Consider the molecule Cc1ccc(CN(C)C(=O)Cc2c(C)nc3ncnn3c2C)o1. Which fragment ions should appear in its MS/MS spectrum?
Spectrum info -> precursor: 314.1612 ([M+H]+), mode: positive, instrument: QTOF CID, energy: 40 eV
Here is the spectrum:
94.0652 5 C6H8N+
95.0495 100 C6H7O+
161.0827 48 C8H9N4+
162.0901 41
189.0775 22 C9H9N4O+
204.0886 10 C9H10N5O+
220.1196 17 C10H14N5O+
314.1617 4 C16H20N5O2+
Collision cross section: 175.9
